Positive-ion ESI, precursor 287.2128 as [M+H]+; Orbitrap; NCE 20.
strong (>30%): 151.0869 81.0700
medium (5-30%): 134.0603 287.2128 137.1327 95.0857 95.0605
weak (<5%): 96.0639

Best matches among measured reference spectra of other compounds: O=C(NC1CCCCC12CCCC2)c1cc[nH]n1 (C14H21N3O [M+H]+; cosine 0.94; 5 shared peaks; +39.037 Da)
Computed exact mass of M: 286.2045
Which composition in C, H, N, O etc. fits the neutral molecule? C18H26N2O
Which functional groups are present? amide, secondary amine, benzene ring
Q: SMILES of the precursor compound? C1CCCC2(CCCC2)C1NCc1ccc(C(N)=O)cc1
